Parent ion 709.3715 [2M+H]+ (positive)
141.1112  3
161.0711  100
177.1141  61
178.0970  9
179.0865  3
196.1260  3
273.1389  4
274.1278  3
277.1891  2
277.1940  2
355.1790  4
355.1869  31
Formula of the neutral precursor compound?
C18H22N6O2
Substructure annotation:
amide; lactam; pyridine; pyrazole
Annotation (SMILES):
C1(Nc2ccc(C(=O)NC3CCC(=O)NC3c3cnn(C)c3)cn2)CC1
Instrument:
Bruker timsTOF Pro 2
Collision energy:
40 eV
Collision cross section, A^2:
274.4
